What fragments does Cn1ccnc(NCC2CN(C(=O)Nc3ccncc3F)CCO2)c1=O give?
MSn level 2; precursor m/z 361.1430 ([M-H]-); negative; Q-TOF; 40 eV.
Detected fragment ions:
x=124.051; y=1.00 / x=166.062; y=0.58 / x=223.121; y=0.42 / x=138.067; y=0.14 / x=111.036; y=0.13 / x=109.028; y=0.12 / x=150.067; y=0.09 / x=96.056; y=0.05 / x=151.038; y=0.05 / x=148.051; y=0.04 / x=205.106; y=0.03 / x=81.034; y=0.03 / x=137.014; y=0.02 / x=95.048; y=0.02 / x=123.057; y=0.02 / x=111.045; y=0.02
CCS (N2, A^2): 193.1
